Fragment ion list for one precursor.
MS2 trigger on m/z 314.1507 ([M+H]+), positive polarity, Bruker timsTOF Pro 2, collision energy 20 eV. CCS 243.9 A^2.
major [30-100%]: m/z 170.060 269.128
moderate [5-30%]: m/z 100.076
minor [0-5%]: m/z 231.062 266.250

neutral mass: 313.1426
precursor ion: C17H20N3O3+
neutral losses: CH3NO (formamide (or NH3 + CO)) to 269.128
formula: C17H19N3O3
rdbe: 10
groups: amide, methoxy, benzene ring, pyrrolidine
name: (2S,4S)-4-methoxy-1-(5-phenyl-1H-pyrrole-2-carbonyl)pyrrolidine-2-carboxamide
smiles: COC1CC(C(N)=O)N(C(=O)c2ccc(-c3ccccc3)[nH]2)C1
